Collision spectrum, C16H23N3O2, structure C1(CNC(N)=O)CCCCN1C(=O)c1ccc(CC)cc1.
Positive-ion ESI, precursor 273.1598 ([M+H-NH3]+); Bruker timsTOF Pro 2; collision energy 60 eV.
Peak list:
77.0388|100, 79.0545|97, 90.0470|3, 102.0465|2, 103.0545|77, 105.0702|60, 133.0650|21, 214.1453|3
Ion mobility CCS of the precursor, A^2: 165.5
